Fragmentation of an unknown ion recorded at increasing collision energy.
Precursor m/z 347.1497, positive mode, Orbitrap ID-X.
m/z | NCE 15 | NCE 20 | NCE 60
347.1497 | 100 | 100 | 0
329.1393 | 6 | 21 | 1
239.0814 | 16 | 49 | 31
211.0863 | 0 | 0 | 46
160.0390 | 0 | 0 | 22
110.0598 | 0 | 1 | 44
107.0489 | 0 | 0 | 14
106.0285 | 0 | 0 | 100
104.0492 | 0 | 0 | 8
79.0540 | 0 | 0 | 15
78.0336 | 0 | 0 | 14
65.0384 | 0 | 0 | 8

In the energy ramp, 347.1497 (C20H19N4O2+) starts as the base peak and 106.0285 (C6H4NO+) ends as it.
Adduct	[M+H]+
Fragments	329.1393 C20H17N4O+, 239.0814 C14H11N2O2+, 211.0863 C13H11N2O+, 160.0390 C9H6NO2+, 106.0285 C6H4NO+, 78.0336 C5H4N+
Formula	C20H18N4O2
Smiles	Cc1ccnc(NC(=O)c2cccc(NC(=O)c3cccnc3)c2C)c1
